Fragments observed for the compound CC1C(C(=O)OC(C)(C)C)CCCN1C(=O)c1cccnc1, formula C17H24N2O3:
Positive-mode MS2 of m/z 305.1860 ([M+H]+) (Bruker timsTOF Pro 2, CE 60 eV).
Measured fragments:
142.0868 5
124.0758 4
108.0448 100
106.0290 12
96.0814 7
81.0696 4
80.0494 53
78.0338 24
Collision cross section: 181.5
